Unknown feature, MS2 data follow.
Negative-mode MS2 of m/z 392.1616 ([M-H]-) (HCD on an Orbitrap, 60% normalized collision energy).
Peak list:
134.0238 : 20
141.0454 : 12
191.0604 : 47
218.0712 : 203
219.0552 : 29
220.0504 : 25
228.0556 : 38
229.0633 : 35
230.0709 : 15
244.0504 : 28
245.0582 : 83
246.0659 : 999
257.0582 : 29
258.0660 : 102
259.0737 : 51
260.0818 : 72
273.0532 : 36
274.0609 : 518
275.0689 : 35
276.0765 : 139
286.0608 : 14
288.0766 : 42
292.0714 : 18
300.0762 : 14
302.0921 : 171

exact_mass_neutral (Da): 393.1689. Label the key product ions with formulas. 302.0921 C18H12N3O2-, 276.0765 C16H10N3O2-, 274.0609 C16H8N3O2-. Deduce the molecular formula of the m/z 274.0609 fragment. C16H8N3O2-. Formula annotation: C22H23N3O4. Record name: Erlotinib. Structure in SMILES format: C#Cc1cccc(Nc2ncnc3cc(OCCOC)c(OCCOC)cc23)c1.
